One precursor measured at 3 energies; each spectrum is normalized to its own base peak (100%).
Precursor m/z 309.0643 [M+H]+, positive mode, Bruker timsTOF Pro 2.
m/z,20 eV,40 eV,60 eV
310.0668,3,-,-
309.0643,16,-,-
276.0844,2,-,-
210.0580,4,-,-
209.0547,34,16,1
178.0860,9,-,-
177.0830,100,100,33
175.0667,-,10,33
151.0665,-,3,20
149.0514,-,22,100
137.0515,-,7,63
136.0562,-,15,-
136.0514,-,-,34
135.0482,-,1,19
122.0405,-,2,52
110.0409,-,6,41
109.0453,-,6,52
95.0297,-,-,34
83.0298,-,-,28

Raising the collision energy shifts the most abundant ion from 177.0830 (C10H10FN2+) to 149.0514 (C8H6FN2+).
{"fragments": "209.0547 C10H10FN2S+, 177.0830 C10H10FN2+, 175.0667 C10H8FN2+, 151.0665 C8H8FN2+, 149.0514 C8H6FN2+, 137.0515 C7H6FN2+, 109.0453 C7H6F+", "formula": "C13H13FN4S2", "smiles": "s1c(C)nnc1SCc1nc2cc(F)ccc2n1CC", "name": "1-ethyl-5-fluoro-2-{[(5-methyl-1,3,4-thiadiazol-2-yl)sulfanyl]methyl}-1H-1,3-benzodiazole"}
